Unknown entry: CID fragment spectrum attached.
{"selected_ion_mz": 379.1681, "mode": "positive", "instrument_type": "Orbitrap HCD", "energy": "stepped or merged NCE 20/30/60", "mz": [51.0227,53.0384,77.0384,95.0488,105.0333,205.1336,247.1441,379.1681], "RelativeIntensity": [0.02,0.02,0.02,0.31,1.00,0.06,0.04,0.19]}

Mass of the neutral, [M+H]+ basis: 379.1681 - 1.0073 = 378.1608 Da
Formula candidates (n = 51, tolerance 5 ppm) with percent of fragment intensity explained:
C19H26N2O4S -1.3 ppm, 100%
C13H27N6O3PS +1.4 ppm, 100%
C17H20F2N6O2 -2.0 ppm, 100%
C12H26N8O2S2 -3.1 ppm, 100%
Peak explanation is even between C19H26N2O4S and C17H20F2N6O2. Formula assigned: C19H26N2O4S (-1.3 ppm, RDBE 8).
So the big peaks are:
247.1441 C14H19N2O2+, loss of C5H8O2S
205.1336 C12H17N2O+, loss of C7H10O3S
105.0333 C7H5O+, loss of C12H22N2O3S; benzoyl
95.0488 C6H7O+, loss of C13H20N2O3S
ID: O=C(CS(=O)(=O)C1CCCC1)N1CCCN(C(=O)c2ccccc2)CC1  FORMULA: C19H26N2O4S
